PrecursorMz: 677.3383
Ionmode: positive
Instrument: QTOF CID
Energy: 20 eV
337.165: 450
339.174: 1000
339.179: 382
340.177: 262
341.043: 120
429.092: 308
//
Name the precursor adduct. [2M+H]+. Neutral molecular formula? C17H26N2O3S. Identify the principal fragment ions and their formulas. 339.174 C17H27N2O3S+. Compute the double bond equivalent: 6.
